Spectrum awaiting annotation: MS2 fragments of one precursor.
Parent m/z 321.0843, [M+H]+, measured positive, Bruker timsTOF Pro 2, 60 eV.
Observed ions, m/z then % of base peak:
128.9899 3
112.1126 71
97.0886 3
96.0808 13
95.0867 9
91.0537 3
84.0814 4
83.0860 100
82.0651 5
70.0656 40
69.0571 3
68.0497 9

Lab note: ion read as [M+H]+, so M = 321.0843 - 1.0073 = 320.0770 Da.
Of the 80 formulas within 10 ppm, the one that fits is C13H18ClFN2O2S (+2.7 ppm, RDBE 5).
Annotated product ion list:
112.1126 C7H14N+, loss of C6H5ClFNO2S
96.0808 C6H10N+, loss of C7H9ClFNO2S
83.0860 C6H11+, loss of C7H8ClFN2O2S
70.0656 C4H8N+, loss of C9H11ClFNO2S
68.0497 C4H6N+, loss of C9H13ClFNO2S
Interpreted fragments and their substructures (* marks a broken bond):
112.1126 *C1CCNCC1(C)C
70.0656 *NCC(*)(C)C
68.0497 *NCC(*)(C)C
These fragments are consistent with 3-chloro-N-(3,3-dimethylpiperidin-4-yl)-5-fluorobenzene-1-sulfonamide, C13H18ClFN2O2S (C1(NS(=O)(=O)c2cc(F)cc(Cl)c2)CCNCC1(C)C).
